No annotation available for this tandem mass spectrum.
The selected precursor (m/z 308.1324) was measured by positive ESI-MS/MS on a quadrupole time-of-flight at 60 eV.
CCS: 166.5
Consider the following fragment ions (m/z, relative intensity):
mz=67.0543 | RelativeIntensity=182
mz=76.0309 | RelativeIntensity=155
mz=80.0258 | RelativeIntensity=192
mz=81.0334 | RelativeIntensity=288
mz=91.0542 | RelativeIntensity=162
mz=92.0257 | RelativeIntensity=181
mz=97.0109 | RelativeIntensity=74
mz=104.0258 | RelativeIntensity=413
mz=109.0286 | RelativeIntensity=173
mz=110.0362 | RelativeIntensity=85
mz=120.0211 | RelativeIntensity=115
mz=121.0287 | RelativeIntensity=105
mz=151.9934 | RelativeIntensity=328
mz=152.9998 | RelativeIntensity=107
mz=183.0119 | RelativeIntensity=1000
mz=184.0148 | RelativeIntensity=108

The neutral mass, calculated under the [M+H]+ assumption, is 308.1324 - 1.0073 = 307.1251 Da.
30 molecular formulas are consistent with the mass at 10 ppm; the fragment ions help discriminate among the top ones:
C9H21N7OS2 +0.7 ppm, 76%
C16H21NO3S +3.0 ppm, 97%
C11H22ClN5OS +5.7 ppm, 97%
Fragment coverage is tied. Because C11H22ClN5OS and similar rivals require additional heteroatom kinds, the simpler C16H21NO3S is chosen (+3.0 ppm; RDBE 7).
How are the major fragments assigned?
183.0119 C8H7O3S+, loss of C8H15N
151.9934 C7H4O2S+, loss of C9H18NO
104.0258 C7H4O+, loss of C9H18NO2S
92.0257 C6H4O+, loss of C10H18NO2S
91.0542 C7H7+, loss of C9H15NO3S
81.0334 C5H5O+, loss of C11H17NO2S
80.0258 C5H4O+, loss of C11H18NO2S
76.0309 C6H4+, loss of C10H18NO3S
67.0543 C5H7+, loss of C11H15NO3S
Cleaved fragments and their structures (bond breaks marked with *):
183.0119 *C(=O)c1ccccc1S(C)(=O)=O
104.0258 *C(=O)c1ccccc1*
76.0309 *c1ccccc1*
Formula C16H21NO3S - structure CS(=O)(=O)c1ccccc1C(=O)NCCC1=CCCCC1.
